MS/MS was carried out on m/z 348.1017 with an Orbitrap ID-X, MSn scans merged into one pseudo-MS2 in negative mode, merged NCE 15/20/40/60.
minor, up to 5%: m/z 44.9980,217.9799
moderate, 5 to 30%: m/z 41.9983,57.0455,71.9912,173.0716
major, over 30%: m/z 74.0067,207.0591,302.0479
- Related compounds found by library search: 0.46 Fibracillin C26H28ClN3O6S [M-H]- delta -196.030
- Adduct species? [M-H]-
- Elemental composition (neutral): C16H19N3O4S
- Assign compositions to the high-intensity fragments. 302.0479 C15H12NO4S-, 207.0591 C10H11N2OS-, 74.0067 C2H4NS-, 57.0455 C2H5N2-, 41.9983 CNO-
- Single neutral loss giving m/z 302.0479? CH6N2
- Do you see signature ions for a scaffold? 41.9983 = cyanate
- Predicted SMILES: CC1(C)SC2C(NC(=O)C(N)c3ccccc3)C(=O)N2C1C(=O)O
- Name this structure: Ampicillin
- List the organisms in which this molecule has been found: Streptomyces niveus, Streptomyces koyangensis, Streptomyces hygroscopicus, Streptomyces albidoflavus
